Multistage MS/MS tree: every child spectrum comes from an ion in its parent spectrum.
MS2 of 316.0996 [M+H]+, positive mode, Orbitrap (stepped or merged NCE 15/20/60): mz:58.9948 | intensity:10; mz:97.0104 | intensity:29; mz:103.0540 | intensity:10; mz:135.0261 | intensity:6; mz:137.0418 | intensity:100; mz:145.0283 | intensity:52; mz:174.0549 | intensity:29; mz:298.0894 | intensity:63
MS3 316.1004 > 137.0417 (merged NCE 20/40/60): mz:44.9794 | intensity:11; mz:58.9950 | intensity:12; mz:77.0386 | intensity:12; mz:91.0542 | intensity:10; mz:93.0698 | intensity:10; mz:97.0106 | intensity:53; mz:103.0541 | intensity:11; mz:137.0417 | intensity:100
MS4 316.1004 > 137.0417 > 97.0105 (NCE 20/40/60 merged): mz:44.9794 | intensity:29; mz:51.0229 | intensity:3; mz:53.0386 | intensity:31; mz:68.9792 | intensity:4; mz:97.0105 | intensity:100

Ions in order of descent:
C17H18NO3S+ -(C9H9NO3)-> C8H9S+ -(C3H4)-> C5H5S+
What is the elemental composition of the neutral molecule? C17H17NO3S. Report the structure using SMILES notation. CC(O)(CNC(=O)c1cc2ccccc2o1)Cc1ccsc1.
